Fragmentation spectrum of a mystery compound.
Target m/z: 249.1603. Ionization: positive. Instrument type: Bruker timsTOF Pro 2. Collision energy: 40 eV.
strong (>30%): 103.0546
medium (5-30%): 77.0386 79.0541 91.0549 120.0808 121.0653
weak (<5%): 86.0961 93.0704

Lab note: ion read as [M+H]+, so M = 249.1603 - 1.0073 = 248.1530 Da.
Only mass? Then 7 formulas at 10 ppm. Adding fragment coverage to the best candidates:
C7H20N8S -0.6 ppm, 8%
C14H20N2O2 +2.2 ppm, 100%
C9H21ClN6 +5.6 ppm, 14%
C7H17FN8O +8.4 ppm, 86%
Fragment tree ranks C14H20N2O2 first (+2.2 ppm, RDBE 6).
Assign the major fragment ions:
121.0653 C8H9O+, loss of C6H12N2O
120.0808 C8H10N+, loss of C6H11NO2
103.0546 C8H7+, loss of C6H14N2O2
93.0704 C7H9+, loss of C7H12N2O2
91.0549 C7H7+, loss of C7H14N2O2; benzyl/tropylium
79.0541 C6H7+, loss of C8H14N2O2
77.0386 C6H5+, loss of C8H16N2O2; phenyl
Candidate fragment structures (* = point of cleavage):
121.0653 *C(CO)c1ccccc1
120.0808 *CC(N*)c1ccccc1
103.0546 *CC(*)c1ccccc1
93.0704 *C(*)c1ccccc1
Identified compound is 3-(2-cyclopropylethyl)-1-(2-hydroxy-1-phenylethyl)urea; C14H20N2O2; O=C(NCCC1CC1)NC(CO)c1ccccc1
